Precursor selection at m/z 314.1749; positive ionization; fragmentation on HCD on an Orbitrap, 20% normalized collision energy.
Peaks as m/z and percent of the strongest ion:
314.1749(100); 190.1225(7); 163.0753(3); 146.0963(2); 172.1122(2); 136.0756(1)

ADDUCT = [M+H]+
NEUTRAL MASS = 313.1678
FORMULA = C19H23NO3
SMILES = COc1cccc(OCC(O)CN2CCc3ccccc3C2)c1
